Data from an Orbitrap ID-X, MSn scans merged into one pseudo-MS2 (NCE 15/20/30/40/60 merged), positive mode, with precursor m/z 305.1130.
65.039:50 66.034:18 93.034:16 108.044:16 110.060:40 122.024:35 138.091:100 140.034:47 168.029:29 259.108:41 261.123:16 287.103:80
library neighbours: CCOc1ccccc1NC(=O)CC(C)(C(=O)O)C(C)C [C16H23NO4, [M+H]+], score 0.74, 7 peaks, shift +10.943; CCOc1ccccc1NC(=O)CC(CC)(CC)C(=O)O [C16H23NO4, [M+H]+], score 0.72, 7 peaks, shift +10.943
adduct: [M+H]+
neutral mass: 304.1059
candidate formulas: C15H16N2O5 (-0.7 ppm), C11H20F3O4P (+2.0 ppm), C10H17ClN6O3 (+2.2 ppm), C15H22ClFOS (-2.2 ppm), C8H13F5N6O (-4.5 ppm); 21 CHNOPSFCl formulas within 5 ppm
formula: C15H16N2O5
neutral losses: H2O (water) to 287.103, CH2O2 (formic acid (or H2O + CO)) to 259.108
groups: carboxylic acid, amide, benzene ring
smiles: CCOc1ccc(NC(=O)CCc2ocnc2C(=O)O)cc1
